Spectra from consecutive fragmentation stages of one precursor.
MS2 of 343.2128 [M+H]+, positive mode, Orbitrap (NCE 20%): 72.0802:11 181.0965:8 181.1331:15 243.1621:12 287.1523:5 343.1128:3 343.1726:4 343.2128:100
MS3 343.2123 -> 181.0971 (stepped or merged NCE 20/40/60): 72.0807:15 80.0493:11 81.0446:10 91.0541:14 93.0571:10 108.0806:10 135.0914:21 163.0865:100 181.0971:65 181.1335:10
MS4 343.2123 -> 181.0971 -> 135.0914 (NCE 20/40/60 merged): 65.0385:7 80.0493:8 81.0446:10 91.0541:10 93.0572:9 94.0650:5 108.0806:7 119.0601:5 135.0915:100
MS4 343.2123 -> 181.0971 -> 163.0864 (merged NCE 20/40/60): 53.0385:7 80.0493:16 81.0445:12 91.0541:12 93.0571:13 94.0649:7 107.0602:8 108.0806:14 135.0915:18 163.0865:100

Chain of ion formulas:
C19H27N4O2+ -(C10H14N2)-> C9H13N2O2+ -(CH2O2)-> C8H11N2+
C19H27N4O2+ -(C10H14N2)-> C9H13N2O2+ -(H2O)-> C9H11N2O+
formula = C19H26N4O2
smiles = CC(C)(C)OC(=O)N1CCCN(c2[nH]ncc2-c2ccccc2)CC1
